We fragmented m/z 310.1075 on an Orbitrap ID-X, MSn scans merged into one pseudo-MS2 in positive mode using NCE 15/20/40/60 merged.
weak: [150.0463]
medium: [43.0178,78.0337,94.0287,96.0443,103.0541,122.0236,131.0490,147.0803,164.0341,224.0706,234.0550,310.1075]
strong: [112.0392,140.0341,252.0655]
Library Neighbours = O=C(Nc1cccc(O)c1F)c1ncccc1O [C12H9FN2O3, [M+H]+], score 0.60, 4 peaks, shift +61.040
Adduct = [M+H]+
Candidate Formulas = C18H15NO4 (+0.4 ppm), C8H13F2N7O4 (+1.7 ppm), C10H19N3O6S (+2.5 ppm); 23 CHNOPSFCl formulas within 5 ppm
Formula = C18H15NO4
Groups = ketone, benzene ring, pyridine
Smiles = CC(=O)CC(c1ccccc1)c1c(O)c2ncccc2oc1=O
